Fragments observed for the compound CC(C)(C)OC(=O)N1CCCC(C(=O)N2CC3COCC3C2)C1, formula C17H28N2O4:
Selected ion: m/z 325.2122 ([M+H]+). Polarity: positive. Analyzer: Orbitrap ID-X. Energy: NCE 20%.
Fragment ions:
Intense: [225.1599 [C12H21N2O2+],251.1391 [C13H19N2O3+],269.1496 [C13H21N2O4+]]
